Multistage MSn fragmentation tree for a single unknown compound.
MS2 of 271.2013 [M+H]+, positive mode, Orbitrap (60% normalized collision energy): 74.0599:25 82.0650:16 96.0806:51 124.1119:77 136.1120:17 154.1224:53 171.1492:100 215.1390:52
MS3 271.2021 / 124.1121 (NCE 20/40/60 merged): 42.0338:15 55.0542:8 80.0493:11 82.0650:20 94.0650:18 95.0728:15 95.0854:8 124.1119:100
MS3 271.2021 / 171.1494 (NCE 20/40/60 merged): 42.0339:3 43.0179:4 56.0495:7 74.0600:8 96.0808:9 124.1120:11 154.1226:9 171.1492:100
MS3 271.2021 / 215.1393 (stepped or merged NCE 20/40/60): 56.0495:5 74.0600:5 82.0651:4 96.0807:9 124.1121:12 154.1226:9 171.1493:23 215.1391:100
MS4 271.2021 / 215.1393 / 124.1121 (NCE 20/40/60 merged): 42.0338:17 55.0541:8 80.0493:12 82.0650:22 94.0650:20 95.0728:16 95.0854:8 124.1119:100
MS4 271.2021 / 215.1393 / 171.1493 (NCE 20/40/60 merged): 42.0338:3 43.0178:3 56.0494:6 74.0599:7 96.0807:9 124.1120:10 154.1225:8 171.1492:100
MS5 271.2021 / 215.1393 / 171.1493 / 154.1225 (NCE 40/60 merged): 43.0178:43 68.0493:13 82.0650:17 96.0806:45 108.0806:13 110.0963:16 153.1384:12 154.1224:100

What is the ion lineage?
C14H27N2O3+, minus C6H13NO3 gives C8H14N+
C14H27N2O3+, minus C5H8O2 gives C9H19N2O+
C14H27N2O3+, minus C4H8 gives C10H19N2O3+, minus C2H5NO3 gives C8H14N+
C14H27N2O3+, minus C4H8 gives C10H19N2O3+, minus CO2 gives C9H19N2O+, minus H3N gives C9H16NO+
{"formula": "C14H26N2O3", "smiles": "C(=O)(NC1C(C)OCC12CCNCC2)OC(C)(C)C"}
